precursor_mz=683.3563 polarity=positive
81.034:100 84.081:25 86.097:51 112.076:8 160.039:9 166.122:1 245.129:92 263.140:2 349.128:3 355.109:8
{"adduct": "[2M+H]+", "formula": "C19H23N3O3", "precursor_ion": "C38H47N6O6+", "fragments": "245.129 C14H17N2O2+, 86.097 C5H12N+, 81.034 C5H5O+", "smiles": "CC1CCN(C(=O)NCc2cccc(C(=O)NCc3ccco3)c2)C1", "instrument": "Bruker timsTOF Pro 2", "collision_energy": "60 eV", "ccs": "247.7"}
